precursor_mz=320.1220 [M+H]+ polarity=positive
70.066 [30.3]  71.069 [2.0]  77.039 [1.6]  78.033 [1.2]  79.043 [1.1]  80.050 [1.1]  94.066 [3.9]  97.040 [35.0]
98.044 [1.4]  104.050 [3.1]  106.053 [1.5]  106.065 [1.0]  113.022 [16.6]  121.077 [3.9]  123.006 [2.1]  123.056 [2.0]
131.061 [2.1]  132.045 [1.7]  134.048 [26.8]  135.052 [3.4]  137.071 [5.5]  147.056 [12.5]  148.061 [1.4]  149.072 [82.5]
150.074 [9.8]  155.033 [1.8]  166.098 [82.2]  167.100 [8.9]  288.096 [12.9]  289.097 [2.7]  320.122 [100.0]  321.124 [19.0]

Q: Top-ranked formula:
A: C13H16F3N3O3
Q: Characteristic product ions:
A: 70.066 = pyrrolinium (proline/pyrrolidine immonium)
Q: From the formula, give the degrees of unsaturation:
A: 6
Q: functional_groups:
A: amide, methoxy, pyrrolidine, trifluoromethyl
Q: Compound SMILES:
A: COC(CC(=O)N1CCCC1c1ccc(O)nn1)C(F)(F)F
Q: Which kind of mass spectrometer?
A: Bruker timsTOF Pro 2
Q: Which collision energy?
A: 20/40/60 eV combined
Q: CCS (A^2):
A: 164.7
